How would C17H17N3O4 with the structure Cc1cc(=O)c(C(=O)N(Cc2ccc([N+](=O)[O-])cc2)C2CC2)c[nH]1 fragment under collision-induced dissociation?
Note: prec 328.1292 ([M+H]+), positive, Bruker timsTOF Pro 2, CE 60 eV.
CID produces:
70.0306=0.04
78.0476=0.23 C6H6+
80.0507=0.57 C5H6N+
92.0505=0.51 C6H6N+
95.0134=0.03
106.0426=0.06
108.0453=0.35 C6H6NO+
132.0811=0.03
135.0558=0.06 C7H7N2O+
136.0401=1.00 C7H6NO2+
